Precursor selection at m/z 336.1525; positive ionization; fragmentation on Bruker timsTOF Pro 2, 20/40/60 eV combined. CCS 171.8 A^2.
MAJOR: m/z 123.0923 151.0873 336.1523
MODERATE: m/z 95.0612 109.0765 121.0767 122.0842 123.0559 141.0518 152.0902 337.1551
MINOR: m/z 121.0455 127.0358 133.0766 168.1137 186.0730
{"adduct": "[M+H]+", "formula": "C17H19F2N3O2", "fragments": "141.0518 C8H7F2+, 122.0842 C7H10N2+, 109.0765 C6H9N2+", "smiles": "Cc1c[nH]c(C2(NC(=O)CCc3cc(F)ccc3F)CCOC2)n1"}
